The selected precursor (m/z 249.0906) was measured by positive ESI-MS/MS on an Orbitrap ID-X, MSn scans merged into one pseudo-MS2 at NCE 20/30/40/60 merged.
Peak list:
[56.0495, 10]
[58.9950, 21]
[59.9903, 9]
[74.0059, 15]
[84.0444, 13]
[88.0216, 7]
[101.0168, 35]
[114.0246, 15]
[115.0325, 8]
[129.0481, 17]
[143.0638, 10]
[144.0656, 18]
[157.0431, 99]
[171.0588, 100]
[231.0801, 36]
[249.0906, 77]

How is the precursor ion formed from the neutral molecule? [M+H]+
Deduce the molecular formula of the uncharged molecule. C9H16N2O4S
Identify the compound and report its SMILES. CCNC1=NC2C(OC(CO)C(O)C2O)S1
